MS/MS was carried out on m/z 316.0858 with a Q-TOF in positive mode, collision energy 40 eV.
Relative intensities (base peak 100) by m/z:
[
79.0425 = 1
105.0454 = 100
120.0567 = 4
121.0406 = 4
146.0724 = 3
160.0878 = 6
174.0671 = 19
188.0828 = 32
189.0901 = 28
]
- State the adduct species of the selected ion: [M+H]+
- Empirical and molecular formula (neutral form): C16H14ClN3O2
- Top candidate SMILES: c1(Cl)ccc(OC(C)(C)c2nc(-c3ccncc3)no2)cc1
